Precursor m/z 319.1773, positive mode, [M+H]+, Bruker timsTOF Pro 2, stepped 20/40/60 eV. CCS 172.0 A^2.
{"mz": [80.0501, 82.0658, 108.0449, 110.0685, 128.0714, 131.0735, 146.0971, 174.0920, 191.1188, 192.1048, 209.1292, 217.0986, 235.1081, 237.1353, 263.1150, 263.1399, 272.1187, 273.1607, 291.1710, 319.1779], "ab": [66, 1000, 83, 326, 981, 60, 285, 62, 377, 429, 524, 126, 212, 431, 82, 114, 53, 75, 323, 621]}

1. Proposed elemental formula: C16H22N4O3
2. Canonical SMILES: O=C(CC1CC1)NC1CC(C(=O)O)CC1n1cc(C2CC2)nn1
